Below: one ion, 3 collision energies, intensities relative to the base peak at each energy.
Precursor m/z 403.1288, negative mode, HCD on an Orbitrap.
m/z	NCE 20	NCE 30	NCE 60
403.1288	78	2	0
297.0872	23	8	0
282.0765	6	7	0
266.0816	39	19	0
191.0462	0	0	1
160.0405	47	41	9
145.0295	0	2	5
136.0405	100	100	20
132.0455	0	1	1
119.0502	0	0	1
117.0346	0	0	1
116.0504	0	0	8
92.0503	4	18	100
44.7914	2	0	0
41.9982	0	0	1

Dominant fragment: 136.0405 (C7H6NO2-) at low energy, 92.0503 (C6H6N-) at high energy.
What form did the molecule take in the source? [M-H]-
Major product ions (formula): 297.0872 C16H13N2O4-, 266.0816 C16H12NO3-, 160.0405 C9H6NO2-, 136.0405 C7H6NO2-, 92.0503 C6H6N-
Which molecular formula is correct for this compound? C23H20N2O5
Structural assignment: O=C(O)c1ccc(NC(=O)C(Cc2ccc(O)cc2)NC(=O)c2ccccc2)cc1
So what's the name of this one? bentiromide
